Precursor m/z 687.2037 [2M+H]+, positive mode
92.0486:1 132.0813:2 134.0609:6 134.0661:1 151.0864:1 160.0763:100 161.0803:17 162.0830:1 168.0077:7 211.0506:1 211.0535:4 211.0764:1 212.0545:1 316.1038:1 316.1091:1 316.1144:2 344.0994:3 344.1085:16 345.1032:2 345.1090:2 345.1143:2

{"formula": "C17H14FN3O4", "fragments": "168.0077 C10H2NO2+", "smiles": "CC(NC(=O)c1ccc([N+](=O)[O-])cc1F)c1ccc2c(c1)CC(=O)N2", "instrument": "Bruker timsTOF Pro 2", "collision_energy": "stepped 20/40/60 eV", "ccs": "262.8"}
